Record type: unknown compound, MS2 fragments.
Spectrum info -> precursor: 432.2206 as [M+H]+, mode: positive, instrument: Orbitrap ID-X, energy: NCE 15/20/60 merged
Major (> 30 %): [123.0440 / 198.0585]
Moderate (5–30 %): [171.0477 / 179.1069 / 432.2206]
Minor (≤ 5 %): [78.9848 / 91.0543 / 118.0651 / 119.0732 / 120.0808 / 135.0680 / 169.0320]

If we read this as [M+H]+, the neutral should be 432.2206 - 1.0073 = 431.2133 Da.
The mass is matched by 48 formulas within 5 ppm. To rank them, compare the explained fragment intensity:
C24H33NO4S +0.7 ppm, 100%
C17H33N7O2S2 -0.9 ppm, 100%
C21H34FNO5S -2.0 ppm, 100%
C19H34ClN5O2S +2.7 ppm, 100%
C18H34N5O3PS +3.1 ppm, 100%
Equal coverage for C24H33NO4S and C17H33N7O2S2 in the MS/MS; the formula we report is C24H33NO4S (+0.7 ppm, RDBE 9).
How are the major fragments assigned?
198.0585 C9H12NO2S+, loss of C15H22O2
179.1069 C11H15O2+, loss of C13H19NO2S
171.0477 C8H11O2S+, loss of C16H23NO2
123.0440 C7H7O2+, loss of C17H27NO2S
119.0732 C8H9N+, loss of C16H25O4S
Fragmentation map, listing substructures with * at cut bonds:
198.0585 *N1Cc2ccc(S(C)(=O)=O)cc2C1
179.1069 *Cc1ccc(O)c(OC(C)(C)C)c1
123.0440 *Cc1ccc(O)c(O*)c1
119.0732 *c1ccc2c(c1)CN(*)C2
Result: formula C24H33NO4S, SMILES CC(C)(C)Oc1cc(CCC(C)(C)N2Cc3ccc(S(C)(=O)=O)cc3C2)ccc1O
